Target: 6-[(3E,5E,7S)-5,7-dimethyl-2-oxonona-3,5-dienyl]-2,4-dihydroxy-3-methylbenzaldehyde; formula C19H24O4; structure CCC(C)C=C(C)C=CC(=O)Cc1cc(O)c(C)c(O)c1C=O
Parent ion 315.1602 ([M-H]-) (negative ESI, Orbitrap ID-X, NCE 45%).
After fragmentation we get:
strong (>30%): 137.061 [C8H9O2-] 165.056 [C9H9O3-]
medium (5-30%): 136.053 [C8H8O2-] 163.040 [C9H7O3-] 191.035 [C10H7O4-] 243.175 [C17H23O-] 287.164 [C18H23O3-] 297.148 [C19H21O3-]
